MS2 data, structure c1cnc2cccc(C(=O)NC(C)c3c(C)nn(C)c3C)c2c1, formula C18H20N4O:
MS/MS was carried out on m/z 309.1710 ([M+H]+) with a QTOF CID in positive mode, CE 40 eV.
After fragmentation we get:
Product m/z	Int. [%]	assignment
173.0717	55	C10H9N2O+
156.0460	18	C10H6NO+
155.0612	4	C10H7N2+
137.1080	100	C8H13N2+
130.0662	7	C9H8N+
128.0503	15	C9H6N+
122.0842	2	C7H10N2+
111.0925	5	C6H11N2+
Collision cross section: 180.7
